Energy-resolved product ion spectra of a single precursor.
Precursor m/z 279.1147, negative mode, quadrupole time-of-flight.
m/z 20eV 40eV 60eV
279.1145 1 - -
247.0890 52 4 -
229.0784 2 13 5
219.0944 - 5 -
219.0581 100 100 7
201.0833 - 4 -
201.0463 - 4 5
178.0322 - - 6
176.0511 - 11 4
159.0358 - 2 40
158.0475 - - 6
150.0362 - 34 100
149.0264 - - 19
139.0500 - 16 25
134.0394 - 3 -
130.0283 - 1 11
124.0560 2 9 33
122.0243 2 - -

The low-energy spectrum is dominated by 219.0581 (C11H8FN2O2-), the high-energy spectrum by 150.0362 (C8H5FNO-).
What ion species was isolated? [M-H]-. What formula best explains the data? C14H17FN2O3. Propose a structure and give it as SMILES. C(=O)(OC)N1CCCC1C(=O)Nc1ccc(F)cc1C. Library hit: methyl 2-[(4-fluoro-2-methylphenyl)carbamoyl]pyrrolidine-1-carboxylate.
